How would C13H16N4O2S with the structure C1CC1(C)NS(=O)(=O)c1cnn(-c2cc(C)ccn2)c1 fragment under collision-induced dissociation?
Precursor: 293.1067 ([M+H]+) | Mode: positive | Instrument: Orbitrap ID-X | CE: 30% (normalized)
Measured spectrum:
- above 30% of base peak: 125.0057	159.0792	222.0336	293.1073
- 5-30%: 70.0652	119.0604	135.0554	158.0714	160.0871	180.0479	206.0391	248.0856
